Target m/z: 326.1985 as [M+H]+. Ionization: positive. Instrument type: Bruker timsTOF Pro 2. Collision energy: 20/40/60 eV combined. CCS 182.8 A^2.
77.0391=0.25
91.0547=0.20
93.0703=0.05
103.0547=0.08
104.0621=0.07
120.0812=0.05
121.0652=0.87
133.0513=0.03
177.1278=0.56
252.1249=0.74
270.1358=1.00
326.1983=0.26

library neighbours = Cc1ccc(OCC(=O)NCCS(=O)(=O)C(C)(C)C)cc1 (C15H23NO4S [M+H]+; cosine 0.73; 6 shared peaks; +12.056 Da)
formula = C18H23N5O
fragments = 270.1358 C14H16N5O+; 252.1249 C14H14N5+; 121.0652 C8H9O+
neutral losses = C4H8 (butene) to 270.1358
diagnostic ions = 91.0547 = benzyl/tropylium; 77.0391 = phenyl
groups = benzene ring, pyrazole, pyrimidine
name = N-({3-[(tert-butoxy)methyl]phenyl}methyl)-1-methyl-1H-pyrazolo[3,4-d]pyrimidin-4-amine
smiles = Cn1ncc2c(NCc3cccc(COC(C)(C)C)c3)ncnc21
